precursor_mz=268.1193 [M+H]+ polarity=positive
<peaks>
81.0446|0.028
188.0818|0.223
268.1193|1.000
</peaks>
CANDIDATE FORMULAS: C14H13N5O (+0.1 ppm), C6H15ClFN9 (-1.0 ppm), C14H21NS2 (+1.8 ppm); 7 CHNOPSFCl formulas within 5 ppm
FORMULA: C14H13N5O
FRAGMENTS: 188.0818 C10H10N3O+
SMILES: CCn1c(NC(=O)c2cnccn2)nc2ccccc21
INSTRUMENT: Orbitrap ID-X
COLLISION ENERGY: 20% (normalized)
